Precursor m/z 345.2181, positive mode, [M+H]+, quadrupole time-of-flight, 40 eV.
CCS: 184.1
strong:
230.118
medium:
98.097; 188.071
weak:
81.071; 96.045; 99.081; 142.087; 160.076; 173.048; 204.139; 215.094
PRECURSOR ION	C20H29N2O3+
FORMULA	C20H28N2O3
SMILES	CCCn1c(C)c(C(=O)N2CCC(C)C(O)C2)c2cc(OC)ccc21
